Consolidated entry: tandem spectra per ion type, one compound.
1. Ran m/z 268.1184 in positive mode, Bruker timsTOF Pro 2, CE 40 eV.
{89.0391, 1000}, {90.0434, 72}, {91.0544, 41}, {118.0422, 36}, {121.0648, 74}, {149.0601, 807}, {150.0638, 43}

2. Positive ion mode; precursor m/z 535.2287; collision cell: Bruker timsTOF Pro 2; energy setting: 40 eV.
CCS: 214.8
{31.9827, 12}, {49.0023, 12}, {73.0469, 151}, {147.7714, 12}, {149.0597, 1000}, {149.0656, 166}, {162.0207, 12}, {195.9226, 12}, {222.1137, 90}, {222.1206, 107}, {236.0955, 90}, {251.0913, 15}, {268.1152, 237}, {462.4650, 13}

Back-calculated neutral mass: 267.1111 from 268.1184 as [M+H]+; 267.1107 from 535.2287 as [2M+H]+.
Q: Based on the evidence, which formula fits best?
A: C13H17NO5
Q: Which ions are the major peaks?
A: from the [2M+H]+ precursor, 222.1137 C12H16NO3+; 149.0597 C9H9O2+
Q: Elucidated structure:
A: COCc1ccc(C(=O)NCC(C)(O)C(=O)O)cc1
